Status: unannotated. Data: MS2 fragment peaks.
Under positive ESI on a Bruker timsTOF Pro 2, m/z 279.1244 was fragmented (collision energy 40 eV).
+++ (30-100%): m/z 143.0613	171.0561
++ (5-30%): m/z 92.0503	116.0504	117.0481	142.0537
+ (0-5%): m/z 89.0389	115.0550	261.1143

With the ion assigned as [M+H]+, the free molecule has mass 279.1244 - 1.0073 = 278.1171.
10 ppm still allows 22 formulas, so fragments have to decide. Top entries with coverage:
C16H14N4O +1.3 ppm, 97%
C13H15FN4O2 -2.8 ppm, 96%
C14H19N2O2P -4.6 ppm, 96%
Most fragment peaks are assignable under C16H14N4O, so it is kept (+1.3 ppm, RDBE 12).
Explained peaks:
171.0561 C10H7N2O+, loss of C6H8N2
143.0613 C9H7N2+, loss of C7H8N2O
142.0537 C9H6N2+, loss of C7H9N2O
92.0503 C6H6N+, loss of C10H9N3O
Substructure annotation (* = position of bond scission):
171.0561 *C(=O)c1ccc(-n2cccn2)cc1
143.0613 *c1ccc(-n2cccn2)cc1
142.0537 *c1ccc(-n2cccn2)cc1
92.0503 *c1cc(C)ccn1
Spectrum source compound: Cc1ccnc(NC(=O)c2ccc(-n3cccn3)cc2)c1, C16H14N4O.
